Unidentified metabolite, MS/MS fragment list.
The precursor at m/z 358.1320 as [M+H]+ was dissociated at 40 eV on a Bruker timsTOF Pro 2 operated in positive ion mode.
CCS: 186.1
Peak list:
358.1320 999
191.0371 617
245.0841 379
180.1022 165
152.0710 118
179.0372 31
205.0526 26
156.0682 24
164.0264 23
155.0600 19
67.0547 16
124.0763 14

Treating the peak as [M+H]+ leaves a neutral of 358.1320 - 1.0073 = 357.1247 Da.
Elemental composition C19H20ClN3O2 (+0.9 ppm, RDBE 11), picked from 72 formulas within 10 ppm.
Assigned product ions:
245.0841 C14H14ClN2+, loss of C5H7NO2
191.0371 C10H8ClN2+, loss of C9H13NO2
180.1022 C10H14NO2+, loss of C9H7ClN2
179.0372 C9H8ClN2+, loss of C10H13NO2
152.0710 C8H10NO2+, loss of C11H11ClN2
Assign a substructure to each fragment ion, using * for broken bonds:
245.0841 *C1CCN(c2ccnc3c(Cl)cccc23)CC1
180.1022 *CCC(CC*)N1C(=O)CCCC1=O
179.0372 *N(*)c1ccnc2c(Cl)cccc12
Best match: c1ccc(Cl)c2nccc(N3CCC(N4C(=O)CCCC4=O)CC3)c12 [C19H20ClN3O2]
